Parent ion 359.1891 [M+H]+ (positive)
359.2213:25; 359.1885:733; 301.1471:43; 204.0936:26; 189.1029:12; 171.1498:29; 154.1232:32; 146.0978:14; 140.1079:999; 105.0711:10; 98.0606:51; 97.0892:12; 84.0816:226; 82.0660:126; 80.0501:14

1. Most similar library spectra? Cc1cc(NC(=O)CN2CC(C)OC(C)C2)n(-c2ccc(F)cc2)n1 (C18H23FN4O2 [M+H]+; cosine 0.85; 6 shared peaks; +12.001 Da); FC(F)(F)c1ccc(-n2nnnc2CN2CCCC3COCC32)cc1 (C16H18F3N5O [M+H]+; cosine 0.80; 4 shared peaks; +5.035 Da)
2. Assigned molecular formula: C19H23FN4O2
3. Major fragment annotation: 301.1471 C16H18FN4O+, 140.1079 C8H14NO+, 98.0606 C5H8NO+, 84.0816 C5H10N+, 82.0660 C5H8N+
4. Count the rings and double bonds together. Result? 10
5. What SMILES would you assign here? Fc1ccccc1-n1nc(C)cc1NC(=O)CN1CCC(OCC=C)C1
6. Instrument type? Bruker timsTOF Pro 2
7. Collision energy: 20/40/60 eV combined
8. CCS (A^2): 184.4
